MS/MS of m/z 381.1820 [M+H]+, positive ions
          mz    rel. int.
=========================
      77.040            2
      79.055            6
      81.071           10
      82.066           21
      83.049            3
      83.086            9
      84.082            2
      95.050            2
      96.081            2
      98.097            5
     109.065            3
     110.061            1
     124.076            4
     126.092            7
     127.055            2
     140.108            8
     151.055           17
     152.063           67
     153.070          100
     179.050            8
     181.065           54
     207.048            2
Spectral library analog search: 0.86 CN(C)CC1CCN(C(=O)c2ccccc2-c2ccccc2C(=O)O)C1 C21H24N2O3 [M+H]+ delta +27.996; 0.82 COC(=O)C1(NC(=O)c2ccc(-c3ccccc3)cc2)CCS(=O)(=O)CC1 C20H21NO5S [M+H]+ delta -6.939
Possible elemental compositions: C22H24N2O4 (+2.9 ppm), C13H23F3N8S (+7.6 ppm), C15H29FN4O2S2 (+8.2 ppm), C16H29FN2O5S (-8.9 ppm), C14H23F3N6O3 (-9.6 ppm); 82 CHNOPSFCl formulas within 10 ppm
What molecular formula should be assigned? C22H24N2O4
Identify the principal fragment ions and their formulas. 181.065 C13H9O+; 153.070 C12H9+; 152.063 C12H8+; 151.055 C12H7+; 82.066 C5H8N+
Report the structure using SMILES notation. CNC(=O)CC1CCN(C(=O)c2ccccc2-c2ccccc2C(=O)O)CC1
MS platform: Bruker timsTOF Pro 2
Collision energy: 60 eV
CCS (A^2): 190.8
